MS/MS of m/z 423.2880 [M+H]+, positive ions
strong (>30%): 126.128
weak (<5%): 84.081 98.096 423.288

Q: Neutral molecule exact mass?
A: 422.2794
Q: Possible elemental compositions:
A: C16H36ClFN10 (+2.4 ppm), C24H34N6O (+3.1 ppm), C28H38O3 (-3.2 ppm); 22 CHNOPSFCl formulas within 5 ppm
Q: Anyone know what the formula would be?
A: C24H34N6O
Q: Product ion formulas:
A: 126.128 C8H16N+, 84.081 C5H10N+
Q: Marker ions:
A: 84.081 = tetrahydropyridinium (piperidine type)
Q: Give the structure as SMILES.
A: CC(C)N1CCC(N2CCCN(c3cccc(C(=O)Nc4ccncc4)n3)CC2)CC1
Q: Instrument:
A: Orbitrap ID-X
Q: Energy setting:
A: NCE 30
